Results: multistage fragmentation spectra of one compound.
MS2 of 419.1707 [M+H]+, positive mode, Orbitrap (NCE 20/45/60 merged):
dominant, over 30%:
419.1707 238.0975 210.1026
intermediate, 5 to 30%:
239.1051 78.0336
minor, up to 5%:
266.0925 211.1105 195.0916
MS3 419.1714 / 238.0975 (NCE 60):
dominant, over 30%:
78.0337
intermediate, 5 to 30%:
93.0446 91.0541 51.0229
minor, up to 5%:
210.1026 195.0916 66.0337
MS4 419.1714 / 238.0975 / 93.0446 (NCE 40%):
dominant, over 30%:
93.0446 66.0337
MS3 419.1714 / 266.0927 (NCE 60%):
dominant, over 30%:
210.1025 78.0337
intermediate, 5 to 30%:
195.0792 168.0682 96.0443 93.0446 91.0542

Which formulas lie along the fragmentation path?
C23H23N4O4+, minus C9H11NO3 gives C14H12N3O+
C23H23N4O4+, minus C8H11NO2 gives C15H12N3O2+
formula: C23H22N4O4
smiles: COc1ccc(OC)c(NC(=O)Cn2c(=O)n(-c3ccc(C)cc3)c3ncccc32)c1
name: N-(2,5-DIMETHOXYPHENYL)-2-[3-(4-METHYLPHENYL)-2-OXO-1H,2H,3H-IMIDAZO[4,5-B]PYRIDIN-1-YL]ACETAMIDE
